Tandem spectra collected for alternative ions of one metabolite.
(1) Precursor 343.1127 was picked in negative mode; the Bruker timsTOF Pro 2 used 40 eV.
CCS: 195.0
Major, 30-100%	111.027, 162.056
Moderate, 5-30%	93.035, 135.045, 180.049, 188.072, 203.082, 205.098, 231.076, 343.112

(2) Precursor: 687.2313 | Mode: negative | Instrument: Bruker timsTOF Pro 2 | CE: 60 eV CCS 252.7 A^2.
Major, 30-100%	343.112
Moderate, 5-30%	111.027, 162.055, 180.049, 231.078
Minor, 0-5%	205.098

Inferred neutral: 344.1200 from 343.1127 as [M-H]-; 344.1193 from 687.2313 as [2M-H]-
Q: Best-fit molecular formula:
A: C18H20N2O3S
Q: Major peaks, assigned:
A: from the [2M-H]- precursor, 343.112 C18H19N2O3S-; 231.078 C12H11N2O3-; 180.049 C9H10NOS-; 162.055 C9H8NO2-; 111.027 C6H7S-
Q: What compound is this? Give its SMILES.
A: s1c(CC)ccc1C(=O)N1CCN(C(=O)c2cccc(O)c2)CC1
